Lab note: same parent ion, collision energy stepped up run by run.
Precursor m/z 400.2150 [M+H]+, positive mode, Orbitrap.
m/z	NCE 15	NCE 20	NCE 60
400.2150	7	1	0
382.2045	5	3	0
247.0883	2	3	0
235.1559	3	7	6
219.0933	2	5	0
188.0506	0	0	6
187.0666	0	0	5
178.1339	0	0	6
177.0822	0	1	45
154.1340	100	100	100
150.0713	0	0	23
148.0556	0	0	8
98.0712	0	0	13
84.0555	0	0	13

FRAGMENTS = 177.0822 C10H10FN2+; 154.1340 C8H16N3+; 150.0713 C9H9FN+; 98.0712 C4H8N3+; 84.0555 C3H6N3+
FORMULA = C21H26FN5O2
SMILES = [nH]1cc(CC(NC(C)=O)C(=O)Nc2cc(CC(C)(C)C)[nH]n2)c2ccc(F)cc12
